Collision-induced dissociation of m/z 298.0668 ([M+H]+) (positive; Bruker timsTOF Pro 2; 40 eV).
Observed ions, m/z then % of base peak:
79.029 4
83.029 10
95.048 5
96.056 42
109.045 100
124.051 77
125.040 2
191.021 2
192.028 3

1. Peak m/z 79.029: C4H3N2+
2. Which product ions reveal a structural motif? 109.045 = fluorobenzyl
3. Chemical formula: C12H12FN3O3S
4. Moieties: methoxy, aniline nitrogen, sulfonamide, benzene ring, aryl fluoride
5. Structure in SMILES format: COc1ccc(NS(=O)(=O)c2ccc(F)cc2C)nn1
